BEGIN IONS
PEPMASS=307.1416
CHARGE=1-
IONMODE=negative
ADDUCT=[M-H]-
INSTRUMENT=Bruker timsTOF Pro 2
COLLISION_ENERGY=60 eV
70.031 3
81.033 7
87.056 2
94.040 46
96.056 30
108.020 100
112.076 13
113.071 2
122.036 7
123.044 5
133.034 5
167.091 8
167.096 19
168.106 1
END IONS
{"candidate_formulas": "C14H20N4O4 (+1.4 ppm), C17H19F3N2 (-3.8 ppm), C9H21ClN8O2 (+4.1 ppm), C12H17FN8O (-6.7 ppm), C16H24ClF3 (-9.7 ppm); 24 CHNOPSFCl formulas within 10 ppm", "formula": "C14H20N4O4", "groups": "carboxylic acid, amide, pyrazole", "name": "2-{4-[2-(cyclopentylformamido)propanamido]-1H-pyrazol-1-yl}acetic acid", "smiles": "CC(NC(=O)C1CCCC1)C(=O)Nc1cnn(CC(=O)O)c1"}
